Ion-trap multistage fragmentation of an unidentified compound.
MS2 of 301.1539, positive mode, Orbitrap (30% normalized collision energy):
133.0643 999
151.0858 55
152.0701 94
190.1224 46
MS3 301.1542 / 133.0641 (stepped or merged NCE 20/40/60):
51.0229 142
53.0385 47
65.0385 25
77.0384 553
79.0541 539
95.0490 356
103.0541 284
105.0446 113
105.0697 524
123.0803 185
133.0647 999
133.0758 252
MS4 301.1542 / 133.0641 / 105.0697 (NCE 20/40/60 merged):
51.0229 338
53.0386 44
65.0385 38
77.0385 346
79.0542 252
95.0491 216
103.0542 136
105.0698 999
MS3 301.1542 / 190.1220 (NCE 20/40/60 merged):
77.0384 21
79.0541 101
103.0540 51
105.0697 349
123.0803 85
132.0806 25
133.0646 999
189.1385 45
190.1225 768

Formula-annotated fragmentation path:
C17H21N2O3+, minus C8H12N2O2 gives C9H9O+, minus CO gives C8H9+
C17H21N2O3+, minus C5H5NO2 gives C12H16NO+
ADDUCT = [M+H]+
FORMULA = C17H20N2O3
SMILES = c1coc(C(=O)NCCCNC(=O)c2ccc(C)c(C)c2)c1
NAME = N-{3-[(3,4-dimethylbenzoyl)amino]propyl}-2-furamide
